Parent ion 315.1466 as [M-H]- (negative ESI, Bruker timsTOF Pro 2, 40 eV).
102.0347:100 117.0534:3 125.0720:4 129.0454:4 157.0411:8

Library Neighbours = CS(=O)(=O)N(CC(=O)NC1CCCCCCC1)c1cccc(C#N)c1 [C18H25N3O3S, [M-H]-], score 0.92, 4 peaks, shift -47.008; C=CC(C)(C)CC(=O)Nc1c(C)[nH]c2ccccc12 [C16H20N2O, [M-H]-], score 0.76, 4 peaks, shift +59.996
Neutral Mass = 316.1535
Candidate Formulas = C16H20N4O3 (+1.1 ppm), C10H21N8O2P (+4.3 ppm), C13H26F2O4S (+6.0 ppm), C9H25FN6OS2 (+7.4 ppm); 37 CHNOPSFCl formulas within 10 ppm
Formula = C16H20N4O3
Fragments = 157.0411 C9H5N2O-; 125.0720 C6H9N2O-; 102.0347 C7H4N-
Smiles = COC(=O)N1CCCC(NC(=O)NCc2ccc(C#N)cc2)C1
